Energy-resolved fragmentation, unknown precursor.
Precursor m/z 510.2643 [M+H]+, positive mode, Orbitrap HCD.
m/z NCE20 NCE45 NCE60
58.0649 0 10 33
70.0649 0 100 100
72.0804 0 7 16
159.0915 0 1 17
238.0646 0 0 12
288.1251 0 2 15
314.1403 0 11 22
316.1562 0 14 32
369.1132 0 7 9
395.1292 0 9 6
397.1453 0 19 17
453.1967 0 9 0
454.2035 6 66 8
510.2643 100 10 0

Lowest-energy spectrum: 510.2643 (C26H36N7O2S+) on top. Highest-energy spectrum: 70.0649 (C4H8N+) on top.
Formula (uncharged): C26H35N7O2S. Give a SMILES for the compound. Cc1cnc(Nc2ccc(N3CCN(C)CC3)cc2)nc1Nc1cccc(S(=O)(=O)NC(C)(C)C)c1.
